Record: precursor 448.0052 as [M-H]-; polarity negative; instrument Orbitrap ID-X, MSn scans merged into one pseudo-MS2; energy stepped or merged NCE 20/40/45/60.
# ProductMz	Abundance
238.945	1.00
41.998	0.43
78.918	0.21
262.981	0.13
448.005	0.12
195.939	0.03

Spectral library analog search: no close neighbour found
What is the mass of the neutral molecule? 449.0142
Which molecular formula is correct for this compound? C19H17BrClN3O3
Which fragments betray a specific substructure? 78.918 = bromide; 41.998 = cyanate
Detected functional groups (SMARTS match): amide, benzene ring, pyrimidine, aryl chloride, aryl bromide
Compound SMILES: O=C(CCCn1c(=O)[nH]c2ccc(Br)cc2c1=O)NCc1cccc(Cl)c1
